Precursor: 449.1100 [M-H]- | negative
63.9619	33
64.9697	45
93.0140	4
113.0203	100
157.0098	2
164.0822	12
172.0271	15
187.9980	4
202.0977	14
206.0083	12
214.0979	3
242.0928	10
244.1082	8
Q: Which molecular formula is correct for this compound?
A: C20H20F2N4O4S
Q: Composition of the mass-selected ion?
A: C20H19F2N4O4S-
Q: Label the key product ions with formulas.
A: 202.0977 C11H12N3O-; 164.0822 C8H10N3O-; 113.0203 C6H3F2-; 64.9697 HO2S-; 63.9619 O2S-
Q: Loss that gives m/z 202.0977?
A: C9H7F2NO3S
Q: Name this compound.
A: N-[(2,5-DIFLUOROPHENYL)METHYL]-2-METHYL-5-[4-(PYRROLIDINE-1-CARBONYL)-1H-PYRAZOL-5-YL]FURAN-3-SULFONAMIDE
Q: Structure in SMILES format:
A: Cc1oc(-c2[nH]ncc2C(=O)N2CCCC2)cc1S(=O)(=O)NCc1cc(F)ccc1F
Q: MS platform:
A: Orbitrap ID-X
Q: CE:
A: NCE 60
